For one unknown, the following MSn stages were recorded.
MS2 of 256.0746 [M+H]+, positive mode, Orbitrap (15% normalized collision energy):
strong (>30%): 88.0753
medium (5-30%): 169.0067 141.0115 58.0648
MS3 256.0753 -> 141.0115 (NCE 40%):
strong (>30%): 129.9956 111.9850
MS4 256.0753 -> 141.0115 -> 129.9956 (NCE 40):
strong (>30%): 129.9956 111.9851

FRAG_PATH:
C10H14N3O3S+ -(C5H9NO2)-> C5H5N2OS+
{"formula": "C10H13N3O3S", "smiles": "O(C)CCN1CN(C(=O)c2cscn2)CC1=O"}
